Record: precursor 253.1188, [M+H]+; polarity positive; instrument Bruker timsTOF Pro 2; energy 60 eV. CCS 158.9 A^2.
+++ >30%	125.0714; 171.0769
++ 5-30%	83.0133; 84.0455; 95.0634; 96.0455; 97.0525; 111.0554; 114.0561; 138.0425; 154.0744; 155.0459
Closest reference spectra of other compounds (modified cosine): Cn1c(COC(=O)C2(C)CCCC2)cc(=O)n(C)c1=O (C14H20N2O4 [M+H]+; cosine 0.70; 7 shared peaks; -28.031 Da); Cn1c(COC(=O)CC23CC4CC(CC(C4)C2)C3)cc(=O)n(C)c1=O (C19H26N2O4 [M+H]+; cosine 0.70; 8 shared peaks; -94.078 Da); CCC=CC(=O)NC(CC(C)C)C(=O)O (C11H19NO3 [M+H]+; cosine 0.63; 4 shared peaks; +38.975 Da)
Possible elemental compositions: C12H22ClFS (+0.2 ppm), C12H16N2O4 (+2.0 ppm), C9H17FN2O5 (-2.5 ppm), C11H21ClO4 (-5.2 ppm), C10H13FN6O (-7.8 ppm); 15 CHNOPSFCl formulas within 10 ppm
Based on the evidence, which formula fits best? C12H16N2O4
What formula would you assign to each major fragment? 171.0769 C7H11N2O3+, 154.0744 C7H10N2O2+, 138.0425 C6H6N2O2+, 125.0714 C6H9N2O+, 83.0133 C4H3O2+
Note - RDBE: 6
Predicted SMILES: C(=O)(OCc1cc(=O)n(C)c(=O)n1C)C1CCC1
